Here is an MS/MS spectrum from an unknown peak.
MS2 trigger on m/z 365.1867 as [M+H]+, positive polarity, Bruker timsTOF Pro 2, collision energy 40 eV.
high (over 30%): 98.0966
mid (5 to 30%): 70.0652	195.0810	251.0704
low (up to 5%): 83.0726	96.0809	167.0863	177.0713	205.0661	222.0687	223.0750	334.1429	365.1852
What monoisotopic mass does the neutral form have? 364.1787. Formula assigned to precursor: C22H25N2O3+. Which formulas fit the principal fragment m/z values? 251.0704 C16H11O3+; 223.0750 C15H11O2+; 195.0810 C14H11O+; 167.0863 C13H11+; 98.0966 C6H12N+; 96.0809 C6H10N+; 70.0652 C4H8N+. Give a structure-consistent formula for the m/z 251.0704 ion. C16H11O3+. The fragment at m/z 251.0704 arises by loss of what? C6H14N2. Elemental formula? C22H24N2O3. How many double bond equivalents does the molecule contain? 12. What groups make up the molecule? amide, methoxy, tertiary amine, benzene ring, piperidine, furan. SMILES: COc1ccccc1-c1cccc2cc(C(=O)NC3CCN(C)CC3)oc12.
